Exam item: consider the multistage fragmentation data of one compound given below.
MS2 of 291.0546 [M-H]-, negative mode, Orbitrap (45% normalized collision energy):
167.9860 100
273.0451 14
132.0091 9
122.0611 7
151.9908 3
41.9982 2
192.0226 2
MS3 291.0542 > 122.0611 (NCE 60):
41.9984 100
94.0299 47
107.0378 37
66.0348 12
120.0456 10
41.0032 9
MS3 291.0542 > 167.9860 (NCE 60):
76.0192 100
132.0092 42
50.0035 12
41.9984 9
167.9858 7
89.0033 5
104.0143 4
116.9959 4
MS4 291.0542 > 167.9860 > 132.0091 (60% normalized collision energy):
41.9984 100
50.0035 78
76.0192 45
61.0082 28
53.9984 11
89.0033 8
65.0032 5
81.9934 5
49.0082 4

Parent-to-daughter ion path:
C14H12ClN2O3- -(C7H4ClNO2)-> C7H8NO-
C14H12ClN2O3- -(C7H9NO)-> C7H3ClNO2- -(ClH)-> C7H2NO2-
1. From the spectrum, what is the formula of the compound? C14H13ClN2O3
2. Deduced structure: c1(CC)cc(C(=O)Nc2ccc(Cl)cc2O)cc(=O)[nH]1
